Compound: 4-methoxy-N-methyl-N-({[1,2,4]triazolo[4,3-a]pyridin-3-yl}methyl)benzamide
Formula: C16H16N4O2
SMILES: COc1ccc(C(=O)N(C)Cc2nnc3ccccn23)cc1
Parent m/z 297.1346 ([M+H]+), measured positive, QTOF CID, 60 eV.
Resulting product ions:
77.0388, 92 [C6H5+] / 79.0542, 7 [C6H7+] / 92.0259, 44 / 93.0449, 2 / 107.0494, 42 [C7H7O+] / 120.0555, 5 [C6H6N3+] / 135.0445, 100 [C8H7O2+]
CCS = 172.3
